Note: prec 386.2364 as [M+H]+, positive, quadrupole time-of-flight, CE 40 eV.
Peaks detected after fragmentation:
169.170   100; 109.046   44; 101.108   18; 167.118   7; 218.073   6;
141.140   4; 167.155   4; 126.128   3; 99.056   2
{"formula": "C21H28FN5O", "rdbe": "10", "smiles": "O=C(Nc1ccnn1Cc1ccc(F)cc1)N1CCCN(C2CCCC2)CC1"}
